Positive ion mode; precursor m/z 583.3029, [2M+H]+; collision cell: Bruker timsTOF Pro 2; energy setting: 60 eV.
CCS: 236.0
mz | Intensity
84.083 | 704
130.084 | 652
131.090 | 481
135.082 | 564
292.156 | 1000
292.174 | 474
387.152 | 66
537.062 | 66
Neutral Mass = 291.1471
Formula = C16H21NO4
Rdbe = 7
Smiles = CCOc1ccc(CC(=O)N2CCC(C)(C(=O)O)C2)cc1
